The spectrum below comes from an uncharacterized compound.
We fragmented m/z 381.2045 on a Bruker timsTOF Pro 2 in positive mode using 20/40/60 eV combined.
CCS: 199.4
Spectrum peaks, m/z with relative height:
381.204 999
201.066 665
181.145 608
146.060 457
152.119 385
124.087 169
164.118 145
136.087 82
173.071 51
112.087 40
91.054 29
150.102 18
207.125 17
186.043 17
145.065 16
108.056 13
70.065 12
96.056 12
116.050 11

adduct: [M+H]+
formula: C20H24N6O2
smiles: CCn1cnnc1C1CCCN(C(=O)c2cc(-c3ccc(OC)cc3)n[nH]2)C1
name: 3-(4-ethyl-4H-1,2,4-triazol-3-yl)-1-[3-(4-methoxyphenyl)-1H-pyrazole-5-carbonyl]piperidine
